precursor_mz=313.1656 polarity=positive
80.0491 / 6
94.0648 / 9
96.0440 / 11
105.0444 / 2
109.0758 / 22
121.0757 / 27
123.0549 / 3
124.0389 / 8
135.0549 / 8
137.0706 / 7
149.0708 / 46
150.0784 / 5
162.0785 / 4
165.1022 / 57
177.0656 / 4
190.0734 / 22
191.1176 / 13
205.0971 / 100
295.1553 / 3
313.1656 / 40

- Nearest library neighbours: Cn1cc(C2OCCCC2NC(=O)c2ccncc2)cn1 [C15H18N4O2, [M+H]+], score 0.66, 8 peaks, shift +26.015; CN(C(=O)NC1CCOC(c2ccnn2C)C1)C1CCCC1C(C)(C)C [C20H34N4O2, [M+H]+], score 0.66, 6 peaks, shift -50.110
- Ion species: [M+H]+
- Formulas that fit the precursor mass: C17H28OS2 (+0.5 ppm), C17H20N4O2 (-1.0 ppm), C12H21ClN8 (+1.8 ppm), C10H20N10S (-3.2 ppm), C11H26Cl2N6 (-4.1 ppm); 17 CHNOPSFCl formulas within 5 ppm
- Give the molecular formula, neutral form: C17H20N4O2
- Output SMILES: COc1cnc2c(c1)CCCN2C(=O)C1CC1c1ccnn1C
- Instrument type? Orbitrap ID-X
- CE: NCE 20/30/60 merged
